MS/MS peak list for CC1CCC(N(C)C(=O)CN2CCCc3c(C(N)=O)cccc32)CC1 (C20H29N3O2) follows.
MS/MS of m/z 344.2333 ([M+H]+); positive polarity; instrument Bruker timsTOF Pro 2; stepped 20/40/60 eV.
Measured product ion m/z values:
- strong (30-100%): 189.103 [C11H13N2O+]
- medium (5-30%): 118.065 [C8H8N+],130.065 [C9H8N+],131.073 [C9H9N+],144.081 [C10H10N+],146.097 [C10H12N+],172.076 [C11H10NO+],187.087 [C11H11N2O+],344.234 [C20H30N3O2+]
- weak (0-5%): 117.058 [C8H7N+]
Ion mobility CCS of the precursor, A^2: 192.5
